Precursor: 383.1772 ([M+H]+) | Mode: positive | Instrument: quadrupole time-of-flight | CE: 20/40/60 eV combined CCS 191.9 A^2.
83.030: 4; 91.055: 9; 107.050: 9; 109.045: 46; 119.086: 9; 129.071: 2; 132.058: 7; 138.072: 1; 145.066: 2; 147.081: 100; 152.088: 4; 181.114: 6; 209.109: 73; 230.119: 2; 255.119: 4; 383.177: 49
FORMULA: C22H23FN2O3
FRAGMENTS: 209.109 C11H14FN2O+, 181.114 C10H14FN2+, 152.088 C9H11FN+, 109.045 C7H6F+, 91.055 C7H7+
DIAGNOSTIC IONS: 109.045 = fluorobenzyl, 91.055 = benzyl/tropylium
SMILES: O=C1CN(C(=O)C2CCCc3c(O)cccc32)CCN1Cc1cccc(F)c1
